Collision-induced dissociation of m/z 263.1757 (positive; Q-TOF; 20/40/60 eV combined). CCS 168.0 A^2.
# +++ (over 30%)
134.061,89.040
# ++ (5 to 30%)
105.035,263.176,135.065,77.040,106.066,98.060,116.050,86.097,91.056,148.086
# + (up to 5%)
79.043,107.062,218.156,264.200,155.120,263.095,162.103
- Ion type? [M+H]+
- Fragment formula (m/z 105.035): C7H5O+
- Which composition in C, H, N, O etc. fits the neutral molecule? C15H22N2O2
- Can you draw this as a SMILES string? CN(CC1CCOCC1)C(=O)c1ccc(CN)cc1
- Compound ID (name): 4-(aminomethyl)-N-methyl-N-[(oxan-4-yl)methyl]benzamide
